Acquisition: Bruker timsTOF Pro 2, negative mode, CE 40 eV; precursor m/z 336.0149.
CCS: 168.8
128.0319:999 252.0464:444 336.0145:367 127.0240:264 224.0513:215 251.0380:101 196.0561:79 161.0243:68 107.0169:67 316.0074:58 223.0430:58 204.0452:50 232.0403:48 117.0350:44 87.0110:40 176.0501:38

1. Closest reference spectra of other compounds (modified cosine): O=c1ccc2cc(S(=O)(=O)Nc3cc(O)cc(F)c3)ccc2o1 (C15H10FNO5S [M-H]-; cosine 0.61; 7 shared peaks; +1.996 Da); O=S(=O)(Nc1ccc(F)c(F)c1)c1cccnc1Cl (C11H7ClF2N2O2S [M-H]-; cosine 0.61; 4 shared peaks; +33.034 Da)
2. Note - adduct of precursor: [M-H]-
3. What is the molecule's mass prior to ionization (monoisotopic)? 337.0220
4. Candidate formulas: C15H9F2NO4S (+0.4 ppm), C18H6ClF2N3 (+1.0 ppm), C12H8ClF4N3O2 (-5.8 ppm), C14H12Cl2F3NO (-7.8 ppm); 100 CHNOPSFCl formulas within 10 ppm
5. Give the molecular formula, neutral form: C15H9F2NO4S
6. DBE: 11
7. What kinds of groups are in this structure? aniline nitrogen; sulfonamide; benzene ring; aryl fluoride
8. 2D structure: O=c1ccc2cc(S(=O)(=O)Nc3c(F)cccc3F)ccc2o1
